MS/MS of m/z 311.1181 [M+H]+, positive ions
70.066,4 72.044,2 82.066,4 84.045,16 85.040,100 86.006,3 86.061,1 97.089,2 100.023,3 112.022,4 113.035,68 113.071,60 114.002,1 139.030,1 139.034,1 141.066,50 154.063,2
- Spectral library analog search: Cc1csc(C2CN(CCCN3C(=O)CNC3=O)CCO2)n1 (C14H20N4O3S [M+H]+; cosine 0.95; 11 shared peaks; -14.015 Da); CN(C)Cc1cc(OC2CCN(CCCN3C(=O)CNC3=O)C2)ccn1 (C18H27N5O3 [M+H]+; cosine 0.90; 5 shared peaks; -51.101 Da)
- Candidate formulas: C13H18N4O3S (+2.8 ppm), C11H20F2N4S2 (+3.5 ppm), C12H21Cl2FN4 (-6.1 ppm), C13H21ClF2N2S (+8.4 ppm), C10H14N8O4 (-9.6 ppm); 46 CHNOPSFCl formulas within 10 ppm
- Write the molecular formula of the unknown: C13H18N4O3S
- What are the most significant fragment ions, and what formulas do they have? 113.071 C5H9N2O+, 113.035 C4H5N2O2+, 85.040 C3H5N2O+
- Which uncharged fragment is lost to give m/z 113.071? C8H10N2O2S
- Double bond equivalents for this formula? 7
- SMILES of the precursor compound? O=C1CNC(=O)N1CCCN1CCOC(c2nccs2)C1
- Instrument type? Bruker timsTOF Pro 2
- Collision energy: 60 eV
- CCS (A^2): 170.1
